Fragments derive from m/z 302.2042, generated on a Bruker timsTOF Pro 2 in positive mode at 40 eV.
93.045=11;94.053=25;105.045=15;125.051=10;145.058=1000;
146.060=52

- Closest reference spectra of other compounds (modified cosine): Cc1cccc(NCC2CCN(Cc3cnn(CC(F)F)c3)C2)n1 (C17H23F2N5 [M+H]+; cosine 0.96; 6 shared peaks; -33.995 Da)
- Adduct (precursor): [M+H]+
- Formulas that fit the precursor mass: C15H25F2N3O (+1.2 ppm), C12H26F3N3O2 (-2.6 ppm), C18H24FN3 (+5.0 ppm); 7 CHNOPSFCl formulas within 10 ppm
- Best-fit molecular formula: C15H25F2N3O
- What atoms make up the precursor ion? C15H26F2N3O+
- Product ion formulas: 145.058 C6H7F2N2+
- Which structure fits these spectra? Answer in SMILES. CCN(Cc1cnn(CC(F)F)c1)C1CCOC(C)(C)C1
